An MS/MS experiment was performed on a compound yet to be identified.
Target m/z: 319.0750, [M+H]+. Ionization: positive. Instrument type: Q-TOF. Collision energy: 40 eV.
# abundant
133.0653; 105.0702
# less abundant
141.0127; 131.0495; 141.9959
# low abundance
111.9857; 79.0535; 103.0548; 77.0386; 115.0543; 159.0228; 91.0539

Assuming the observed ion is [M+H]+, M is 319.0750 - 1.0073 = 318.0677 Da.
Candidates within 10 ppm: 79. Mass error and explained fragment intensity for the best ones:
C15H14N2O4S +0.9 ppm, 98%
C13H16F2N2OS2 +1.6 ppm, 94%
C12H15FN2O5S -2.7 ppm, 98%
C10H15ClN6O2S +3.6 ppm, 98%
C9H15N6O3PS +4.2 ppm, 98%
Fragment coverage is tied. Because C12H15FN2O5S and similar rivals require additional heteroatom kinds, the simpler C15H14N2O4S is chosen (+0.9 ppm; RDBE 10).
The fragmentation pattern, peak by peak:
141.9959 C5H4NO2S+, loss of C10H11NO2
141.0127 C5H5N2OS+, loss of C10H10O3
133.0653 C9H9O+, loss of C6H6N2O3S
131.0495 C9H7O+, loss of C6H8N2O3S
111.9857 C4H2NOS+, loss of C11H13NO3
105.0702 C8H9+, loss of C7H6N2O4S
79.0535 C6H7+, loss of C9H8N2O4S
Possible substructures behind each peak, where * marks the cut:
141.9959 *Cc1nc(C(=O)O)cs1
133.0653 *C1CCOc2ccccc21
131.0495 *C1CCOc2ccccc21
111.9857 *C(=O)c1csc(*)n1
ID: O=C(O)c1csc(CNC(=O)C2CCOc3ccccc32)n1  FORMULA: C15H14N2O4S
